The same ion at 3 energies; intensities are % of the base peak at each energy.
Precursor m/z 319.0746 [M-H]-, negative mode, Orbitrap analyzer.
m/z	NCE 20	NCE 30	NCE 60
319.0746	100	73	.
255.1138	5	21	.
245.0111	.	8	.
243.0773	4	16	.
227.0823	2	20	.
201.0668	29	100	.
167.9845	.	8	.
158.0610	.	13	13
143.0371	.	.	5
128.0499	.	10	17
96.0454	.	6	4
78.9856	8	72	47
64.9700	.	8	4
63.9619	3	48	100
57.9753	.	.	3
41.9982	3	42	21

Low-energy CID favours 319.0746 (C15H15N2O4S-), whereas high-energy CID favours 63.9619 (O2S-).
What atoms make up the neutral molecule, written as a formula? C15H16N2O4S
Give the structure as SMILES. COc1ccc2nccc(C(=O)NC3CCS(=O)(=O)C3)c2c1
